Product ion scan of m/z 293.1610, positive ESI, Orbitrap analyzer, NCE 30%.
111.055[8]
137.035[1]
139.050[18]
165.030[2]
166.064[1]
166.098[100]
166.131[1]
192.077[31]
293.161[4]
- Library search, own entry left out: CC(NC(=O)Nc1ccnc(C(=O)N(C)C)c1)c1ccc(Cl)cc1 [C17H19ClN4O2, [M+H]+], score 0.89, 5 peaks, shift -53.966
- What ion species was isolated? [M+H]+
- Formulas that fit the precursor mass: C14H20N4O3 (+0.6 ppm), C11H21FN4O4 (-3.3 ppm), C9H21ClN8O (+3.6 ppm), C8H21N8O2P (+4.2 ppm); 6 CHNOPSFCl formulas within 5 ppm
- Which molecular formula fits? C14H20N4O3
- Best-matching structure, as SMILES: CN(C)C(=O)c1cc(NC(=O)NC2(C)CCOC2)ccn1
- Name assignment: N,N-dimethyl-4-{[(3-methyloxolan-3-yl)carbamoyl]amino}pyridine-2-carboxamide
